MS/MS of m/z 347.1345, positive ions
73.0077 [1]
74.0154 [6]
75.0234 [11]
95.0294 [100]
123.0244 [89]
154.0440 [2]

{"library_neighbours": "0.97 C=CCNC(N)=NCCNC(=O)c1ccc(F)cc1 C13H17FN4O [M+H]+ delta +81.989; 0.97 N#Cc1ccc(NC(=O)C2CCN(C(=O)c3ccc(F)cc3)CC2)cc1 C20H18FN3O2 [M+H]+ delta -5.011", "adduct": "[M+H]+", "candidate_formulas": "C17H19FN4OS (+2.5 ppm), C17H14N8O (-5.3 ppm), C10H24FN4O4PS (+9.3 ppm); 74 CHNOPSFCl formulas within 10 ppm", "formula": "C17H19FN4OS", "smiles": "CSc1cncc(N2CCCN(C(=O)c3ccc(F)cc3)CC2)n1", "instrument": "Bruker timsTOF Pro 2", "collision_energy": "60 eV", "ccs": "176.6"}
